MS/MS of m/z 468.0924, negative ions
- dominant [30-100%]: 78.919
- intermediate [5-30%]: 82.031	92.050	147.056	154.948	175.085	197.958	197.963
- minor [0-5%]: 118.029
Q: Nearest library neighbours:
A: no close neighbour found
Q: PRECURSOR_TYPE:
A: [M-H]-
Q: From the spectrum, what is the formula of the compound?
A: C23H24BrN3O3
Q: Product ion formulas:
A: 154.948 C6H4Br-, 147.056 C8H7N2O-, 118.029 C7H4NO-, 92.050 C6H6N-, 82.031 C4H4NO-, 78.919 Br-
Q: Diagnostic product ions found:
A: 78.919 = bromide
Q: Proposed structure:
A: O=C(NC1CC1)c1cccc(NC(=O)C2CCN(C(=O)c3ccc(Br)cc3)CC2)c1
Q: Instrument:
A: Bruker timsTOF Pro 2
Q: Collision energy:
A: 60 eV
Q: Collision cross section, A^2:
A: 220.2
